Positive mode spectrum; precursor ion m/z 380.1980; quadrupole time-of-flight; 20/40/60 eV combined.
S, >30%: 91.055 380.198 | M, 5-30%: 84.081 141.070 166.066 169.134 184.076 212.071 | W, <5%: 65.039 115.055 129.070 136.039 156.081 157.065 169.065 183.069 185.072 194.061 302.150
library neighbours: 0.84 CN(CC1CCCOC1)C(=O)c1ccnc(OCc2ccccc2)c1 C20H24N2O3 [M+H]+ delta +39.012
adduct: [M+H]+
neutral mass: 379.1896
candidate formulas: C15H30F4NO3P (+2.1 ppm), C22H25N3O3 (+3.0 ppm), C22H28ClF2N (+7.6 ppm); 55 CHNOPSFCl formulas within 10 ppm
formula: C22H25N3O3
smiles: O=C(c1ccnc(OCc2ccccc2)c1)N1CCCC(N2CCCC2=O)C1
